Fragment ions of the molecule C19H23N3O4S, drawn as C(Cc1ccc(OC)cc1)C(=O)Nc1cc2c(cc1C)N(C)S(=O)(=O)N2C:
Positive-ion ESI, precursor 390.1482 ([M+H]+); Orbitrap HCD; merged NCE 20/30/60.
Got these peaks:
mass: [91.054, 107.060, 121.065, 123.091, 132.068, 135.091, 136.099, 146.084, 147.091, 148.087, 149.095, 164.118, 165.102, 211.054, 228.080, 310.116, 310.156, 311.163, 326.186, 390.148]
intensity: [3, 3, 100, 6, 3, 5, 9, 2, 13, 9, 10, 14, 3, 3, 7, 4, 5, 6, 60, 38]
